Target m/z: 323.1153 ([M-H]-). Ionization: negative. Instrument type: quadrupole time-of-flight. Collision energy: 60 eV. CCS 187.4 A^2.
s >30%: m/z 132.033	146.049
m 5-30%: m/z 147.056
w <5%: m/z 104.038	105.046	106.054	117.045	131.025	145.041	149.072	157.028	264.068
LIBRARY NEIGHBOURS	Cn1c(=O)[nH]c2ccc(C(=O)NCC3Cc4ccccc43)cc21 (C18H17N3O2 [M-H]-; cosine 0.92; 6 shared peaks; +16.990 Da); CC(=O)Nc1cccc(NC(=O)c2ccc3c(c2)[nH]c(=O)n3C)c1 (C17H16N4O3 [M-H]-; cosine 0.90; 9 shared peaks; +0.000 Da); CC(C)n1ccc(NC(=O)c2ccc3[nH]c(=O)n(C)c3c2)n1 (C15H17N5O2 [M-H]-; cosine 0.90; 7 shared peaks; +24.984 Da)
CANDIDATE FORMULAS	C17H16N4O3 (+1.0 ppm), C9H17F5N4O3 (+1.5 ppm), C15H21N2O4P (-4.1 ppm); 51 CHNOPSFCl formulas within 10 ppm
FORMULA	C17H16N4O3
SMILES	CC(=O)Nc1ccc(NC(=O)c2ccc3c(c2)[nH]c(=O)n3C)cc1
